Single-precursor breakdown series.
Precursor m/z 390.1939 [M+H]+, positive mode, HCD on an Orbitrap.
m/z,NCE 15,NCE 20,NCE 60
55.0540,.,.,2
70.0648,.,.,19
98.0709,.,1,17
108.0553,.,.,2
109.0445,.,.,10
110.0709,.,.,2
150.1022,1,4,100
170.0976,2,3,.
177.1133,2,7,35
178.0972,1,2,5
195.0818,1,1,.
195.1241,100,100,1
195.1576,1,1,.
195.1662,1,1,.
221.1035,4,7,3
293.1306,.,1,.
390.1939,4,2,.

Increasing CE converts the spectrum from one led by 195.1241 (C9H15N4O+) to one led by 150.1022 (C8H12N3+).
Determine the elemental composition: C19H24FN5O3. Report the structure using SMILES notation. Cn1ccc(N2CCCC(NC(=O)NC(CO)Cc3ccc(F)cc3)C2=O)n1.
